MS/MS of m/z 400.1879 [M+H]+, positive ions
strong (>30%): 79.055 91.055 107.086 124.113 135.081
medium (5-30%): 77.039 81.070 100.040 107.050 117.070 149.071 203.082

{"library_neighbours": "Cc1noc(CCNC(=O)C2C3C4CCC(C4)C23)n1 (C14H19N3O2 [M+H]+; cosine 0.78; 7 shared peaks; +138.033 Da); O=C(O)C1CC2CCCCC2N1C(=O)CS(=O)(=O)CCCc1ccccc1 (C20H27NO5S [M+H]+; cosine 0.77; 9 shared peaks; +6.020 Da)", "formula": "C21H25N3O5", "fragments": "135.081 C9H11O+; 124.113 C8H14N+; 117.070 C9H9+; 107.086 C8H11+; 107.050 C7H7O+; 91.055 C7H7+; 81.070 C6H9+; 79.055 C6H7+", "diagnostic_ions": "77.039 = phenyl", "groups": "carboxylic acid; amide; methoxy; benzene ring; pyrrolidine", "smiles": "COc1ccc(-c2noc(CCC(=O)N3C(C(=O)O)CC4CCCCC43)n2)cc1", "instrument": "Bruker timsTOF Pro 2", "collision_energy": "60 eV", "ccs": "199.0"}
